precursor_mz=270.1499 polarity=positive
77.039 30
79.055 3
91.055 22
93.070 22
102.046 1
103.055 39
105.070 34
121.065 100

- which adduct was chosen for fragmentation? [M+H]+
- Which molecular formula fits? C17H19NO2
- Give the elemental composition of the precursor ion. C17H20NO2+
- Molecular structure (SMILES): C(=O)(Cc1ccc(C)cc1)NCCc1ccc(O)cc1
- Which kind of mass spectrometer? Bruker timsTOF Pro 2
- CE: 40 eV
